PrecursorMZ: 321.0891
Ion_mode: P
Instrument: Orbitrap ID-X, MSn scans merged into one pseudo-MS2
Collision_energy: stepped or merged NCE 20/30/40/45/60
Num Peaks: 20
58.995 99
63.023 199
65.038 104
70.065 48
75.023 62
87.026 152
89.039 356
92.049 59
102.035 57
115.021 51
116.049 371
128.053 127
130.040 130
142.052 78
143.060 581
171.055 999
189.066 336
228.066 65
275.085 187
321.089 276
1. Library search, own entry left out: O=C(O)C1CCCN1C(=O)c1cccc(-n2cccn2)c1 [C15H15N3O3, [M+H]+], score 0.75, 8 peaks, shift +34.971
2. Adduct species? [M+H]+
3. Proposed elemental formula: C15H16N2O4S
4. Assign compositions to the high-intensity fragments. 189.066 C10H9N2O2+; 171.055 C10H7N2O+; 143.060 C9H7N2+; 116.049 C8H6N+; 89.039 C7H5+
5. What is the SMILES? CC1(C)SC(CN2C(=O)c3ccccc3C2=O)NC1C(=O)O
6. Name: 2-[(1,3-dioxo-1,3-dihydro-2H-isoindol-2-yl)methyl]-5,5-dimethyl-1,3-thiazolidine-4-carboxylic acid
